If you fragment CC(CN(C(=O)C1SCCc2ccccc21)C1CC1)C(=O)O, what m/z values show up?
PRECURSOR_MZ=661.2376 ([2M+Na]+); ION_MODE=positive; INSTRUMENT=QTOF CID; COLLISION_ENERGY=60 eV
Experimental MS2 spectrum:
• 109.027,2 "C4H6NaO2+"
• 144.103,5 "C7H14NO2+"
• 148.074,53 "C7H11NNaO+"
• 149.042,17 "C9H9S+"
• 149.050,2 "C5H11NO2S+"
• 151.038,3 "C8H7O3+"
• 166.083,7 "C7H13NNaO2+"
• 173.057,4 "C9H10NaO2+"
• 217.029,48 "C10H10NaO2S+"
• 342.114,100 "C17H21NNaO3S+"
